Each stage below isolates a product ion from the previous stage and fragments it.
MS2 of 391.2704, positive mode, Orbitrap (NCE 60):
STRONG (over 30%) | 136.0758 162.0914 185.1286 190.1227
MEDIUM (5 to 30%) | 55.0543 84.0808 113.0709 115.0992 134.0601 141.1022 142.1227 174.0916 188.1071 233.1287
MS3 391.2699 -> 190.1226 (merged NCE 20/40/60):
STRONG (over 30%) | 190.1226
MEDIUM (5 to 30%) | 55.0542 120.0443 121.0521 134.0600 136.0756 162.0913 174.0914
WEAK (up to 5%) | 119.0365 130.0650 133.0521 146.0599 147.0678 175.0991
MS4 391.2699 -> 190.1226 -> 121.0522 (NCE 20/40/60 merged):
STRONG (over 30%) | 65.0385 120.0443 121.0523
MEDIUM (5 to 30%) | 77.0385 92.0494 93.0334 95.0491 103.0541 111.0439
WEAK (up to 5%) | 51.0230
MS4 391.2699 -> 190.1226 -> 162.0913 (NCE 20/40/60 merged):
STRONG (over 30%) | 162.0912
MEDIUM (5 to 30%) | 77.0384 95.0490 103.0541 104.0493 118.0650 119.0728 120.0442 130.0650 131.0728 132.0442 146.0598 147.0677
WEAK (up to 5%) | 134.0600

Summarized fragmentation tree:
C21H35N4O3+ -(C9H19N3O2)-> C12H16NO+ -(C5H9)-> C7H7NO+
C21H35N4O3+ -(C9H19N3O2)-> C12H16NO+ -(C2H4)-> C10H12NO+
1. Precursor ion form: [M+H]+
2. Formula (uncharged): C21H34N4O3
3. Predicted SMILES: COc1ccccc1N1CCC(NC(=O)NCCN2CCOC(C)(C)C2)CC1
